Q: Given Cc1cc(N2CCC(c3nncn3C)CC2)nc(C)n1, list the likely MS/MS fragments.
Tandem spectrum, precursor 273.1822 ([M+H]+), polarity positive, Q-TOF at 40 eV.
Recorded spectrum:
peaks <- data.frame(mass_to_charge = c(109.0763, 122.0719, 124.0879, 134.0720, 136.0879, 148.0883, 150.1033, 188.1190, 190.1344, 215.1260, 217.1452, 230.1408, 273.1828),
  ab = c(6, 6, 31, 7, 17, 7, 100, 25, 9, 7, 7, 13, 88),
  ion = c("C6H9N2+", "C6H8N3+", "C6H10N3+", "C7H8N3+", "C7H10N3+", "C8H10N3+", "C8H12N3+", "C11H14N3+", "C11H16N3+", NA, NA, "C12H16N5+", "C14H21N6+"))
Ion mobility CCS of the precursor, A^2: 161.7
